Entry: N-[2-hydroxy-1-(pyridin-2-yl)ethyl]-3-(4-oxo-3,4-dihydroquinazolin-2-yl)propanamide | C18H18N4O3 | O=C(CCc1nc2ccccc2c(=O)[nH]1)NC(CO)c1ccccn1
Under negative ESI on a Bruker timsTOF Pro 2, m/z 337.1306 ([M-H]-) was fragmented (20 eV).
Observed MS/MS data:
Tall: [307.120 [C17H15N4O2-],337.131 [C18H17N4O3-]]
Medium: [199.051 [C11H7N2O2-],319.119 [C18H15N4O2-]]
CCS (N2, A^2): 180.5
